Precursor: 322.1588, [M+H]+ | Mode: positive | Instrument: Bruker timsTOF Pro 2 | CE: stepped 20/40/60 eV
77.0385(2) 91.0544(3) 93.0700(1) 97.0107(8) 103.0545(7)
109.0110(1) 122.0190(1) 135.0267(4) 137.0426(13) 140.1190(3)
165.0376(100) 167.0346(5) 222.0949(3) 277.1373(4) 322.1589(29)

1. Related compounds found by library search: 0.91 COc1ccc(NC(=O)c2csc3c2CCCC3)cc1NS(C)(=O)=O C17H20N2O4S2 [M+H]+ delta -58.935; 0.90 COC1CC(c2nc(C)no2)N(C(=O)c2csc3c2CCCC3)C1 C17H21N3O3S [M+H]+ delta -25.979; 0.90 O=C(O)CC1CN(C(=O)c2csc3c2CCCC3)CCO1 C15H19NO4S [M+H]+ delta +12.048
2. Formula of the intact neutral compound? C16H23N3O2S
3. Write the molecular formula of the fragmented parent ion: C16H24N3O2S+
4. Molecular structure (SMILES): NC(=O)CN1CCCN(C(=O)c2csc3c2CCCC3)CC1
